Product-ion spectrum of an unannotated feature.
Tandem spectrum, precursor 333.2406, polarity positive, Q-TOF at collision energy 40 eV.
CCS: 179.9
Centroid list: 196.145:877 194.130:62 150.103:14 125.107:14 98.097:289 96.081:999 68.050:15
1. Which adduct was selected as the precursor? [M+H]+
2. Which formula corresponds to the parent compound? C17H28N6O
3. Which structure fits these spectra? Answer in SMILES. C1CCC(N2CCNCC2=O)CN1Cc1nnc2n1CCCCC2
4. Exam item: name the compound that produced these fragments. 1-[1-({5H,6H,7H,8H,9H-[1,2,4]triazolo[4,3-a]azepin-3-yl}methyl)piperidin-3-yl]piperazin-2-one
